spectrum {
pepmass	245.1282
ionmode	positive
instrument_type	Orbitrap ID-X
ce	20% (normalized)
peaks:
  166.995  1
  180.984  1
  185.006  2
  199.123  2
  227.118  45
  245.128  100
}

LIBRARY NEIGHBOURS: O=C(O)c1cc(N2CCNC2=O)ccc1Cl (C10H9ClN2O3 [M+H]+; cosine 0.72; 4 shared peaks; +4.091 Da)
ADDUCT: [M+H]+
NEUTRAL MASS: 244.1212
FORMULA: C14H16N2O2
GROUPS: carboxylic acid, benzene ring, imidazole
SMILES: c1cccc2[nH]c(C3CCCCC3C(=O)O)nc12
